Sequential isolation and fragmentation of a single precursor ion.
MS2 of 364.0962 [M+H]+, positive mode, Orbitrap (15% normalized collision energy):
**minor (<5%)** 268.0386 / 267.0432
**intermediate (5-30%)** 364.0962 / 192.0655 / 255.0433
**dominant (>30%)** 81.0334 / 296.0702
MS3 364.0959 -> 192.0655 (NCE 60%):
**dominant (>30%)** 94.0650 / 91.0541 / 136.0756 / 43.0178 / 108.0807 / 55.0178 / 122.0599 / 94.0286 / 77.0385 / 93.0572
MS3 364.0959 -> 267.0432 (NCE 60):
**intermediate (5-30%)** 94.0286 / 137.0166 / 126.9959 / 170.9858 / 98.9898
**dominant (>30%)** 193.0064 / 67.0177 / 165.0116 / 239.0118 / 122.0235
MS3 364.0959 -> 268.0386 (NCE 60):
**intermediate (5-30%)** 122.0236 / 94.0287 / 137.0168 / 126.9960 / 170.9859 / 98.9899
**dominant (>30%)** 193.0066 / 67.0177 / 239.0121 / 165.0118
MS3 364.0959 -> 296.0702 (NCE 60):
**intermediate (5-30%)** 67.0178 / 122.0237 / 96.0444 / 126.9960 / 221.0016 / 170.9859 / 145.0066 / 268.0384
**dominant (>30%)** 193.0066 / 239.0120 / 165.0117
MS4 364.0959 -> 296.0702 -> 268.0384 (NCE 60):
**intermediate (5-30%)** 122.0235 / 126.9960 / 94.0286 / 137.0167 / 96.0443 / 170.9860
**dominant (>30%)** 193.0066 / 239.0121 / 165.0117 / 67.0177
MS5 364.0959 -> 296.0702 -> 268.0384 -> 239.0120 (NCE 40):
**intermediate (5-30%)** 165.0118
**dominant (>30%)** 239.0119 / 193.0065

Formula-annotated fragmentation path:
C16H18N3O5S+ -(C6H8N2O2S)-> C10H10NO3+
C16H18N3O5S+ -(C5H7NO)-> C11H11N2O4S+
C16H18N3O5S+ -(C6H8O)-> C10H10N3O4S+
C16H18N3O5S+ -(C4H4O)-> C12H14N3O4S+ -(C2H4)-> C10H10N3O4S+ -(CH3N)-> C9H7N2O4S+
Which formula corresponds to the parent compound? C16H17N3O5S
Elucidated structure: CCOC(=O)c1csc(NC(=O)C2CC(=O)N(Cc3ccco3)C2)n1
